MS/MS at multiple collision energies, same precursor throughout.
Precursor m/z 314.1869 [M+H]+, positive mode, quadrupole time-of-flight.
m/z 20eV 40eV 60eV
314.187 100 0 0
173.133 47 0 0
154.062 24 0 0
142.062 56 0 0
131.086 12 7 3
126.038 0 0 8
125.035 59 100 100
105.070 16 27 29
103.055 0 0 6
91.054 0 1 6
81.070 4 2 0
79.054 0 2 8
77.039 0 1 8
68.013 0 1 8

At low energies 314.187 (C18H24N3O2+) dominates the spectrum; 125.035 (C5H5N2O2+) does so at high energies.
{"fragments": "173.133 C13H17+, 154.062 C6H8N3O2+, 142.062 C5H8N3O2+, 131.086 C10H11+, 125.035 C5H5N2O2+, 105.070 C8H9+", "formula": "C18H23N3O2", "smiles": "Cc1cccc(CC2(C)CCCN2C(=O)c2cc(O)n(C)n2)c1", "name": "1-methyl-3-{2-methyl-2-[(3-methylphenyl)methyl]pyrrolidine-1-carbonyl}-1H-pyrazol-5-ol"}
